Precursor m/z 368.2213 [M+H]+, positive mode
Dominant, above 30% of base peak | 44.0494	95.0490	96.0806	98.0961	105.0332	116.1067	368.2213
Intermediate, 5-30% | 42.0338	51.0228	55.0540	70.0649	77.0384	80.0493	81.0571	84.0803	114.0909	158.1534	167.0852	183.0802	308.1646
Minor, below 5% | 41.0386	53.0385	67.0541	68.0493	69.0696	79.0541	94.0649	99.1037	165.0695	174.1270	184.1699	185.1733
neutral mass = 367.2147
formula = C23H29NO3
fragments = 116.1067 C6H14NO+, 98.0961 C6H12N+, 96.0806 C6H10N+, 95.0490 C6H7O+, 44.0494 C2H6N+
diagnostic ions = 77.0384 = phenyl
smiles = C(OCCC)(C(=O)OC1CCN(C)CC1)(c1ccccc1)c1ccccc1
name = Propiverine
instrument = Orbitrap ID-X, MSn scans merged into one pseudo-MS2
collision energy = stepped or merged NCE 20/40/45/60
